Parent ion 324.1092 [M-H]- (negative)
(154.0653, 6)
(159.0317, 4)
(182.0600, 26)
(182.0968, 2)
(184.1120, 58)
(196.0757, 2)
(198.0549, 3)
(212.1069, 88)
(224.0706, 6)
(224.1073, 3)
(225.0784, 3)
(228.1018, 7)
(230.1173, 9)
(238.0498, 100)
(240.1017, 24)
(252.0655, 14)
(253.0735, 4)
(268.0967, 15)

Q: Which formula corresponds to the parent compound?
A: C16H15N5O3
Q: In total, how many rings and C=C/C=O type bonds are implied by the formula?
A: 12
Q: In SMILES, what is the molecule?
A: CC1n2c(=O)c(C(=O)c3nn[nH]n3)c(O)c3cccc(c32)C1(C)C
Q: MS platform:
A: Orbitrap ID-X
Q: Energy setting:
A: NCE 60%
